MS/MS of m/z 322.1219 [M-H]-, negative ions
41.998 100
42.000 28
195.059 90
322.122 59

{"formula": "C15H21N3O3S", "diagnostic_ions": "41.998 = cyanate", "groups": "amide, alcohol, piperidine, thiazole", "smiles": "NC(=O)C1(O)CCN(C(=O)c2scnc2C2CCCC2)CC1", "name": "1-(4-cyclopentyl-1,3-thiazole-5-carbonyl)-4-hydroxypiperidine-4-carboxamide", "instrument": "Orbitrap ID-X", "collision_energy": "NCE 30"}
